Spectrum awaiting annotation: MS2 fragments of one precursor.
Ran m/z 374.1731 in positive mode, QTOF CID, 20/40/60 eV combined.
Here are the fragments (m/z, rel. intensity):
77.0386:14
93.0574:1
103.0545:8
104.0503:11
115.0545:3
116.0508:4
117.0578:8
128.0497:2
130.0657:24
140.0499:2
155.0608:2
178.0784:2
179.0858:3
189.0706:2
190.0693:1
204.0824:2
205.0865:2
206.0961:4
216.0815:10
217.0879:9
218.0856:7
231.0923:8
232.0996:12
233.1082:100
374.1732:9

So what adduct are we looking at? [M+H]+
Elemental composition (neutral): C20H19N7O
Compound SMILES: c1c(CN(C)C(=O)Cn2cnnn2)c(-c2ccccc2)nn1-c1ccccc1
